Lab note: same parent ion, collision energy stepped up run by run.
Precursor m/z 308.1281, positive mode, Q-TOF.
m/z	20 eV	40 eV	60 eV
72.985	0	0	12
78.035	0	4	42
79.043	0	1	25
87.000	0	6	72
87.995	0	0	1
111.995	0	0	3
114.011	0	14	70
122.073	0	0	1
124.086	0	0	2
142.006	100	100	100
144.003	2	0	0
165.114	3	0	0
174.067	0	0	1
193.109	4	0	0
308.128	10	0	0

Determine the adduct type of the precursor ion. [M+H]+
Formula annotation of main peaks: 142.006 C6H5ClNO+, 114.011 C5H5ClN+, 79.043 C5H5N+, 78.035 C5H4N+
Neutral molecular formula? C14H18ClN5O
SMILES: Cn1cc(N2CCN(C(=O)c3cc(Cl)cn3C)CC2)cn1
Substance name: 1-(4-chloro-1-methyl-1H-pyrrole-2-carbonyl)-4-(1-methyl-1H-pyrazol-4-yl)piperazine
